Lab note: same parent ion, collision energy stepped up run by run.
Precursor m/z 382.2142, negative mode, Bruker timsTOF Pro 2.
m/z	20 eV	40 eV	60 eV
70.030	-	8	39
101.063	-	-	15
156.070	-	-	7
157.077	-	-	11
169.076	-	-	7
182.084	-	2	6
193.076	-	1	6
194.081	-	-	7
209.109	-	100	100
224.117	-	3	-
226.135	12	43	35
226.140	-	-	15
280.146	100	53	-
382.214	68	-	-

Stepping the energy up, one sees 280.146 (C17H18N3O-) lose its lead to 209.109 (C14H13N2-).
Adduct	[M-H]-
Fragments	280.146 C17H18N3O-; 226.135 C14H16N3-; 209.109 C14H13N2-; 157.077 C10H9N2-; 70.030 C3H4NO-
Formula	C22H29N3O3
Smiles	O=C(CCOC1CCOCC1)N1CCCCC1c1nc(-c2ccccc2)c[nH]1
Name	3-(oxan-4-yloxy)-1-[2-(4-phenyl-1H-imidazol-2-yl)piperidin-1-yl]propan-1-one
